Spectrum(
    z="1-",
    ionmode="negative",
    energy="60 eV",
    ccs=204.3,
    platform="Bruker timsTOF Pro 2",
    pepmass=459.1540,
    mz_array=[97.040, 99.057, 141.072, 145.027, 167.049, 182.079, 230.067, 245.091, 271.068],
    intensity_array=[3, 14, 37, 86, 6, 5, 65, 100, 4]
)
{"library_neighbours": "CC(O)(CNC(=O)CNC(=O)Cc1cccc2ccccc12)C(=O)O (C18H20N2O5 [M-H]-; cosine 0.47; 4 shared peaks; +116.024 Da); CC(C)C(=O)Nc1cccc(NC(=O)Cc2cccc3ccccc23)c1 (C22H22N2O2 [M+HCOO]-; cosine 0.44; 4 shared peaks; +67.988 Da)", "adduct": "[M+HCOO]-", "formula": "C23H21F3N2O2", "precursor_ion": "C24H22F3N2O4-", "rdbe": "13", "groups": "amide, benzene ring, trifluoromethyl", "smiles": "CC(NC(=O)CNC(=O)Cc1cccc2ccccc12)c1cccc(C(F)(F)F)c1"}
